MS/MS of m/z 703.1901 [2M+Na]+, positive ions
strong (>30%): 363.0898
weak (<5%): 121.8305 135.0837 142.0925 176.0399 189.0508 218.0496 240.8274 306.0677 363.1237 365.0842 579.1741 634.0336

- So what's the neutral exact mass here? 340.0994
- Molecular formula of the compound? C17H16N4O2S
- What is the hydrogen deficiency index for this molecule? 12
- Structure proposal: Cc1nnc(-c2ccccc2C(=O)Nc2nc3c(s2)CCCC3)o1
- Instrument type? Bruker timsTOF Pro 2
- Which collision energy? 60 eV
- CCS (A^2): 295.6
